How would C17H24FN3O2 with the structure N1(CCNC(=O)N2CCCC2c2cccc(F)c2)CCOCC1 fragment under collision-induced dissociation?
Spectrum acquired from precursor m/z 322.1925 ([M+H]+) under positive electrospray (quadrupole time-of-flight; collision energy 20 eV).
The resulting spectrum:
strong (>30%): 322.1935 [C17H25FN3O2+] 235.1246 [C13H16FN2O+] 157.0977 [C7H13N2O2+]
medium (5-30%): 166.1030 [C10H13FN+]
CCS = 174.7
